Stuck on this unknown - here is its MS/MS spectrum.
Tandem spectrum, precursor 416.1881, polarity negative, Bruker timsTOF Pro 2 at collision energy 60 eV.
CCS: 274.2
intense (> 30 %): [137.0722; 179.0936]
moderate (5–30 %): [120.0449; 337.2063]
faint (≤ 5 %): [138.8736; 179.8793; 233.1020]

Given [M+Cl]-, one obtains M = 416.1881 - 34.9694 = 381.2187 Da.
Within 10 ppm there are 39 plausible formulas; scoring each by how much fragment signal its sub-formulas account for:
C18H28FN5O3 +2.8 ppm, 98%
C18H31N5O2S -3.0 ppm, 98%
C21H27N5O2 +5.8 ppm, 98%
C21H35NOS2 +7.1 ppm, 98%
Equal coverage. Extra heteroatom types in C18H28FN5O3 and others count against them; C21H27N5O2 stands (+5.8 ppm, RDBE 11).
Fragment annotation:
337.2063 C20H25N4O-, loss of CH2ClNO
179.0936 C8H11N4O-, loss of C13H16ClNO
137.0722 C7H9N2O-, loss of C14H18ClN3O
120.0449 C7H6NO-, loss of C14H21ClN4O
Parts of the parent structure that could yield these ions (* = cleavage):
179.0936 *N1CCC(c2cc(O)nc(N)n2)C1
The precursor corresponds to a C21H27N5O2 species with structure Nc1nc(O)cc(C2CCN(C(=O)C3CCN(Cc4ccccc4)CC3)C2)n1.
